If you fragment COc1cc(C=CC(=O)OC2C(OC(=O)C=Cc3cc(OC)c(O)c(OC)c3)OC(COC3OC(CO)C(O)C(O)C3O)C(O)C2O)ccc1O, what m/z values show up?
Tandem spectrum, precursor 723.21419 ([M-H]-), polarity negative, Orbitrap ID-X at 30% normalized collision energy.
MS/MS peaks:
160.01636 7 C9H4O3-,
175.03969 100 C10H7O3-,
193.05006 6 C10H9O4-,
205.04996 26 C11H9O4-,
223.06038 11 C11H11O5-,
265.07043 3 C13H13O6-,
295.08069 2 C14H15O7-,
337.09177 2 C16H17O8-
